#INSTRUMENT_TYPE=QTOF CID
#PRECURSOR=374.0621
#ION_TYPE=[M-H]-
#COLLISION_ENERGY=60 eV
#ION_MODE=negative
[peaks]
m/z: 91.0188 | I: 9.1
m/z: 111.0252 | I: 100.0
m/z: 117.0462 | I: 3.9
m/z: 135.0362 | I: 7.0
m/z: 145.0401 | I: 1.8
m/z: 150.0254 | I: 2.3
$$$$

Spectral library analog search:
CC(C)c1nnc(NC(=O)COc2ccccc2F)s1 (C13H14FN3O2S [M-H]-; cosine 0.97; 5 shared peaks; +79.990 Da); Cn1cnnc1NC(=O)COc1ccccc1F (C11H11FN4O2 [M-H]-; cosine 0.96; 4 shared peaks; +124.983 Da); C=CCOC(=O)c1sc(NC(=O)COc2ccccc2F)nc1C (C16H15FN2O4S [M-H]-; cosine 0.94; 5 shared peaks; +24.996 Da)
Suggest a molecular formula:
C17H14FN3O4S
Proposed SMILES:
c1sc(NC(=O)COc2ccccc2F)nc1-c1cc(C(N)=O)oc1C
